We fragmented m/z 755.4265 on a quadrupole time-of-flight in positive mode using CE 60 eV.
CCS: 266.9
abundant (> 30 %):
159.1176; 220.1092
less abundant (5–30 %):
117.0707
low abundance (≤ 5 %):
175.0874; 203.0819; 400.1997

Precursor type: [2M+H]+
Chemical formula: C23H27N3O2
Assign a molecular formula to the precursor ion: C46H55N6O4+
Identify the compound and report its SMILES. C(=O)(NC1c2ccccc2CCC1(C)C)c1cccc(C(=O)N2CCCC2)n1
Any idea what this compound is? N-(2,2-dimethyl-1,2,3,4-tetrahydronaphthalen-1-yl)-6-(pyrrolidine-1-carbonyl)pyridine-2-carboxamide
